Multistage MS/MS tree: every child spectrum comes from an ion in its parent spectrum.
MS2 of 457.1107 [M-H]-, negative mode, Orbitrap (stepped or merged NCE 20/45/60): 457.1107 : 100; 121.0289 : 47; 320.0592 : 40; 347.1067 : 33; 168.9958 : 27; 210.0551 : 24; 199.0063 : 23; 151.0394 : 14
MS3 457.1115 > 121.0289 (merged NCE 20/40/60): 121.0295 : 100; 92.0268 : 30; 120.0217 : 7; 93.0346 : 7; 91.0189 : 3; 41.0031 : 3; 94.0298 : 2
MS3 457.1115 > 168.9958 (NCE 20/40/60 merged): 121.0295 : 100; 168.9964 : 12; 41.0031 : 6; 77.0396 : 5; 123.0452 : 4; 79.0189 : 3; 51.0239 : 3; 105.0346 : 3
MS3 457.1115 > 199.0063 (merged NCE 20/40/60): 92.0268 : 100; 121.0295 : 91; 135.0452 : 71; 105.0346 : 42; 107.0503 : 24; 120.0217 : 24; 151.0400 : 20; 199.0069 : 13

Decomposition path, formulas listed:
C19H25N2O7S2- -(C12H20N2O5S2)-> C7H5O2-
C19H25N2O7S2- -(C12H20N2O4S)-> C7H5O3S-
C19H25N2O7S2- -(C11H18N2O3S)-> C8H7O4S-
{"formula": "C19H26N2O7S2", "smiles": "CCN(CC)S(=O)(=O)c1ccc(OC)c(NS(=O)(=O)c2cc(OC)ccc2OC)c1"}
